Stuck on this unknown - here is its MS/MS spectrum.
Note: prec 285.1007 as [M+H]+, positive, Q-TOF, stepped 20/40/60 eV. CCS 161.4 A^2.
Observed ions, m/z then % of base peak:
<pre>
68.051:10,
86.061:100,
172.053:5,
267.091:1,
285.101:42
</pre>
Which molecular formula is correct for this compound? C13H17ClN2O3
Molecular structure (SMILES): O=C(NCCOc1cccc(Cl)c1)C1CC(O)CN1
